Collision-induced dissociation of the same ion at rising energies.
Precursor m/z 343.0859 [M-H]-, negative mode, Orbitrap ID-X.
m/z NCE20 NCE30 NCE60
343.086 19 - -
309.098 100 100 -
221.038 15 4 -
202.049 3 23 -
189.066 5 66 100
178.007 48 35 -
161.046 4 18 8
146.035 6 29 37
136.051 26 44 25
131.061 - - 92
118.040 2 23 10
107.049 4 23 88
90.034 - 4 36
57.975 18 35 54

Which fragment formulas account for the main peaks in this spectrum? 221.038 C10H9N2O2S-, 178.007 C7H4N3OS-, 136.051 C6H6N3O-, 118.040 C6H4N3-, 107.049 C7H7O-, 90.034 C6H4N-, 57.975 CNS-
Deduce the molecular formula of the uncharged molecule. C16H16N4O3S
Translate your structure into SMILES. Cc1cccc(OCC(=O)NC(=S)NNC(=O)c2ccncc2)c1
Compound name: N-[(2-isonicotinoylhydrazino)carbothioyl]-2-(3-methylphenoxy)acetamide
